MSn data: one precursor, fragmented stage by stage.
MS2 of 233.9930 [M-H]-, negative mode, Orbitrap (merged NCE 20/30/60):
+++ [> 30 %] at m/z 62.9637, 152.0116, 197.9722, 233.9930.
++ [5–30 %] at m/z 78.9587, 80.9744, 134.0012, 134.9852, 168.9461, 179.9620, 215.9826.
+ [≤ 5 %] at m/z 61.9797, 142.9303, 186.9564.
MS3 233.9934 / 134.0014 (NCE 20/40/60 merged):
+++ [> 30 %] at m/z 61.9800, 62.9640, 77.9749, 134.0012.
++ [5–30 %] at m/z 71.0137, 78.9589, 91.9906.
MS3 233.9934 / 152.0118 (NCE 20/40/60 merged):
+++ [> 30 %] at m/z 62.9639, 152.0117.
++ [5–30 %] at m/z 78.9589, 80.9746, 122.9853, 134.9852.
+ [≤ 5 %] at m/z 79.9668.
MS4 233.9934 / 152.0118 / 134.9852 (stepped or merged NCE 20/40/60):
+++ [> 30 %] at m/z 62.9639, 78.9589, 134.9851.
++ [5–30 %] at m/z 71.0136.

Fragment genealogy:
C3H10NO7P2-, minus H5O4P gives C3H5NO3P-
C3H10NO7P2-, minus H3O3P gives C3H7NO4P-, minus H3N gives C3H4O4P-
Chemical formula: C3H11NO7P2. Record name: Pamidronic acid. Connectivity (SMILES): NCCC(O)(P(=O)(O)O)P(=O)(O)O.
